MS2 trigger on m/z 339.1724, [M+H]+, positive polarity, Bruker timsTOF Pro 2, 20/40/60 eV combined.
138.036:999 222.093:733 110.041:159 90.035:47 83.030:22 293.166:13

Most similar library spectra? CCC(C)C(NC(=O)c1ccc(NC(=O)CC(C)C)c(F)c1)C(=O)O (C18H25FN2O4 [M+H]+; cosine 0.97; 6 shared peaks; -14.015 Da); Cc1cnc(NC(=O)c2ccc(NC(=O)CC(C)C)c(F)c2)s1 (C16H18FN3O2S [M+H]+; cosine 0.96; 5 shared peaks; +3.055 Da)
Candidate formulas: C17H23FN2O4 (+2.8 ppm), C10H26N8OS2 (-5.8 ppm), C17H26ClF3O (+8.0 ppm), C14H24F6O2 (-8.7 ppm), C13H25F2N4O2P (-9.4 ppm); 45 CHNOPSFCl formulas within 10 ppm
What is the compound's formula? C17H23FN2O4
Which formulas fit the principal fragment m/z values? 222.093 C12H13FNO2+, 138.036 C7H5FNO+, 110.041 C6H5FN+
Determine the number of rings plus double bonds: 7
Best-matching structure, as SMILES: CC(C)CC(=O)Nc1ccc(C(=O)NC(C(=O)O)C(C)C)cc1F
Record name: (2S)-2-{[3-fluoro-4-(3-methylbutanamido)phenyl]formamido}-3-methylbutanoic acid
